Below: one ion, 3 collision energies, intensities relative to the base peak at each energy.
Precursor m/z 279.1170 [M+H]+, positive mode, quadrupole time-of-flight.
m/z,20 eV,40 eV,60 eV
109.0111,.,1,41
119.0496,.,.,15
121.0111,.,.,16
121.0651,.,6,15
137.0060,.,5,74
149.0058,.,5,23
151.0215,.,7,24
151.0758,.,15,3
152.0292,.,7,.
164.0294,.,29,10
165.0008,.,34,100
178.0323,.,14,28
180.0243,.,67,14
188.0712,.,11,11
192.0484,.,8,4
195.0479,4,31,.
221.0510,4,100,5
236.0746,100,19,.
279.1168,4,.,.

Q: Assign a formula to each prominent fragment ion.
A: 236.0746 C12H14NO2S+; 221.0510 C11H11NO2S+; 178.0323 C9H8NOS+; 121.0651 C8H9O+; 119.0496 C8H7O+
Q: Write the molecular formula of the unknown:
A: C14H18N2O2S
Q: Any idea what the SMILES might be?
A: CNCCc1nc(-c2ccc(OC)cc2OC)cs1
